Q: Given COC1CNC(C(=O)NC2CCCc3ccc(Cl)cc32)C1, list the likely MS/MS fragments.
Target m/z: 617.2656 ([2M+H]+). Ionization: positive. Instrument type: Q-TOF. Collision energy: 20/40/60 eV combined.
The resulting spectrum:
tall [over 30%]: 309.1365 [C16H22ClN2O2+],100.0767 [C5H10NO+]
medium [5 to 30%]: 165.0441,166.0990
CCS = 235.1
